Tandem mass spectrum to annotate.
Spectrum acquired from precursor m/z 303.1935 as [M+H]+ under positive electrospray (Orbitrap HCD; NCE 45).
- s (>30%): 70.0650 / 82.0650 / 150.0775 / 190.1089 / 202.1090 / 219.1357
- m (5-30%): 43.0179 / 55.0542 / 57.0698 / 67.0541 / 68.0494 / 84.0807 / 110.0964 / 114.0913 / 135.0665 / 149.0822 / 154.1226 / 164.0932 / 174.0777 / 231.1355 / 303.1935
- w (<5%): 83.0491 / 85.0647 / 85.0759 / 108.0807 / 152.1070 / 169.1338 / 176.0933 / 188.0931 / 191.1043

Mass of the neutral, [M+H]+ basis: 303.1935 - 1.0073 = 302.1862 Da
The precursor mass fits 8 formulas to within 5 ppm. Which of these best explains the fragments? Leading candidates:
C12H23FN6O2 -1.4 ppm, 55%
C15H22N6O +2.4 ppm, 100%
C13H27N4O2P -3.1 ppm, 55%
C14H27ClN4O -3.7 ppm, 55%
Formula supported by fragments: C15H22N6O, +2.4 ppm, RDBE 8.
Key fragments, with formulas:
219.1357 C10H15N6+, loss of C5H8O
202.1090 C10H12N5+, loss of C5H11NO
190.1089 C9H12N5+, loss of C6H11NO
150.0775 C6H8N5+, loss of C9H15NO
110.0964 C7H12N+, loss of C8H11N5O
82.0650 C5H8N+, loss of C10H15N5O
70.0650 C4H8N+, loss of C11H15N5O; pyrrolinium (proline/pyrrolidine immonium)
Suggested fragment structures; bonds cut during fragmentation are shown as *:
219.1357 *N1CCC(Nc2nccn3c(C)nnc23)C1
202.1090 *CCC(C*)Nc1nccn2c(C)nnc12
150.0775 *Nc1nccn2c(C)nnc12
70.0650 *C1CCN(*)C1
Annotation: Cc1nnc2c(NC3CCN(C4CCOCC4)C3)nccn12, C15H22N6O
